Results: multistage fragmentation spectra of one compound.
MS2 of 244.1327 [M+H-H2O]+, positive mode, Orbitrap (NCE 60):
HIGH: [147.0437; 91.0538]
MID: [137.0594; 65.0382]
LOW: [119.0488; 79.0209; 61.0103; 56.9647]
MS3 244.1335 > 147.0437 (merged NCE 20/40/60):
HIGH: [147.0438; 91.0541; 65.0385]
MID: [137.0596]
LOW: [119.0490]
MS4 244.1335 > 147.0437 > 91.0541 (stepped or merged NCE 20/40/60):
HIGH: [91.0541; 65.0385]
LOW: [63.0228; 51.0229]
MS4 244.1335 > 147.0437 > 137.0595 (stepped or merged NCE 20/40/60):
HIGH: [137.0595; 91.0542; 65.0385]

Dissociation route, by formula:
C15H18NO2+ -(C6H11N)-> C9H7O2+ -(C2O2)-> C7H7+
What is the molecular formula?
C15H19NO3
Enter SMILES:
CC1(O)CCCN(C(=O)c2ccc3c(c2)CCO3)C1
